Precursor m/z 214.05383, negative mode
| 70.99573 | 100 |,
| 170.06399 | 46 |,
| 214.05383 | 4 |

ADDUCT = [M-H]-
FORMULA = C9H13NO3S
FRAGMENTS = 170.06399 C8H12NOS-
GROUPS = carboxylic acid; methoxy; thiazole
SMILES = COC(C)(C)c1nc(C)c(C(=O)O)s1
INSTRUMENT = Orbitrap ID-X, MSn scans merged into one pseudo-MS2
COLLISION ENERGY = merged NCE 15/20/40/60
